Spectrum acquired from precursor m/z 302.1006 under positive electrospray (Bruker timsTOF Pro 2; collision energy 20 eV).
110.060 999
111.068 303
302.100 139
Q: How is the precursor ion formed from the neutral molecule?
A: [M+H]+
Q: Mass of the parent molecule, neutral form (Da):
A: 301.0926
Q: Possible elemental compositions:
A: C14H14F3NO3 (+2.5 ppm), C8H16FN3O8 (+3.9 ppm), C17H19NS2 (-8.5 ppm), C12H14ClF2N5 (+9.1 ppm); 44 CHNOPSFCl formulas within 10 ppm
Q: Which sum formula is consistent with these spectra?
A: C14H14F3NO3
Q: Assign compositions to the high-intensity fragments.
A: 111.068 C6H9NO+, 110.060 C6H8NO+
Q: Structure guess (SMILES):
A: Cc1nc(COc2ccc(OCC(F)(F)F)cc2)oc1C
